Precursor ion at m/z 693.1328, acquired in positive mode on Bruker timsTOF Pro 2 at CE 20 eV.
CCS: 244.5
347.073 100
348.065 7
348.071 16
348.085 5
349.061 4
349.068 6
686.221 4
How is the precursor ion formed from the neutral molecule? [2M+H]+. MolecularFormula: C16H12ClFN4O2. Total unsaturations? 12.
